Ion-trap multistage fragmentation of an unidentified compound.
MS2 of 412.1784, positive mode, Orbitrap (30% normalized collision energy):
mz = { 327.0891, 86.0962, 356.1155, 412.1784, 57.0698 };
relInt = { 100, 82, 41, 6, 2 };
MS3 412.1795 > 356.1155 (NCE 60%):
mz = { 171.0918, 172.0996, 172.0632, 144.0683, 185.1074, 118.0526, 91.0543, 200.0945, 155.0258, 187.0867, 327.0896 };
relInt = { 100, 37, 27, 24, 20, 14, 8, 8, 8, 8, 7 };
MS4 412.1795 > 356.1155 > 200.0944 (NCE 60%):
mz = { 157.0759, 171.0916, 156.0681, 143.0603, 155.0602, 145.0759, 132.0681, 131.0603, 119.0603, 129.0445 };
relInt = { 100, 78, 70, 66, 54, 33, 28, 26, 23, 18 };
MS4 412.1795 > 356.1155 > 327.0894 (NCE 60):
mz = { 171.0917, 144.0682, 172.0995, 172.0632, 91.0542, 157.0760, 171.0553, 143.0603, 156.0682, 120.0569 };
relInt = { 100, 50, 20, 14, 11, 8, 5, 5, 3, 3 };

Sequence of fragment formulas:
C23H27ClN3O2+ -(C4H8)-> C19H19ClN3O2+ -(CH3N)-> C18H16ClN2O2+
Question: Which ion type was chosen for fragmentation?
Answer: [M+H]+
Question: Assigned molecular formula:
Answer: C23H26ClN3O2
Question: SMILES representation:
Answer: CC(C)(C)N1CC(c2nc3ccccc3n2CCOc2ccccc2Cl)CC1=O
